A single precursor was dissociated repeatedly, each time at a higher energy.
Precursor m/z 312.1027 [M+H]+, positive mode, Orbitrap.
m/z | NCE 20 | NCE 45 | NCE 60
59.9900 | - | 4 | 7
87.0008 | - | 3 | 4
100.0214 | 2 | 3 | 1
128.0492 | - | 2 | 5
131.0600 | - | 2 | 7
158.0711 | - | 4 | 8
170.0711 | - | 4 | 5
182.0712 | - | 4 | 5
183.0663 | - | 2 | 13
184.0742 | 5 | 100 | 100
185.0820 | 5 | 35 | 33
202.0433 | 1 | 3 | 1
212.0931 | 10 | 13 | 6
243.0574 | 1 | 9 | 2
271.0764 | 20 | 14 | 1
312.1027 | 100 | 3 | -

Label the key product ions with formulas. 271.0764 C12H11N6S+. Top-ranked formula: C14H13N7S. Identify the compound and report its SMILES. c1cccc(-n2ncc(-c3nnc4n3N=C(C)CS4)c2N)c1. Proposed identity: 4-(6-methyl-7H-[1,2,4]triazolo[3,4-b][1,3,4]thiadiazin-3-yl)-1-phenyl-1H-pyrazol-5-ylamine.
